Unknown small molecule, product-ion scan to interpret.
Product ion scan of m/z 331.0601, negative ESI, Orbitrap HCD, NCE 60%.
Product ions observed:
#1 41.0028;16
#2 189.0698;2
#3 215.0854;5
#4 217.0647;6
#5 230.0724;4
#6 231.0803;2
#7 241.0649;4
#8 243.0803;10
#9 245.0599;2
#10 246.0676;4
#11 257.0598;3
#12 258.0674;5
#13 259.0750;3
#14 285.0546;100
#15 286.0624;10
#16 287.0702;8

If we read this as [M-H]-, the neutral should be 331.0601 + 1.0073 = 332.0674 Da.
There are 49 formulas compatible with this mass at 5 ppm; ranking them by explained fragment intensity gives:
C10H10F2N6O5 -2.1 ppm, 100%
C12H13F5O5 -2.8 ppm, 100%
C9H16F3N4O2PS -3.0 ppm, 100%
C20H12O5 -3.3 ppm, 100%
C11H14FN4O5P -3.6 ppm, 100%
Equal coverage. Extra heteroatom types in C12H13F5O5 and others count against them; C20H12O5 stands (-3.3 ppm, RDBE 15).
Assigned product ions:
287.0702 C19H11O3-, loss of carbon dioxide (CO2)
286.0624 C19H10O3-, loss of CHO2
285.0546 C19H9O3-, loss of formic acid (or H2O + CO) (CH2O2)
258.0674 C18H10O2-, loss of C2HO3
243.0803 C18H11O-, loss of C2O4
241.0649 C18H9O-, loss of C2H2O4
41.0028 C2HO-, loss of C18H10O4
Verdict: fluorescein, formula C20H12O5, SMILES O=C1OC2(c3ccc(O)cc3Oc3cc(O)ccc32)c2ccccc21.
Can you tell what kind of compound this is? 1-benzopyrans
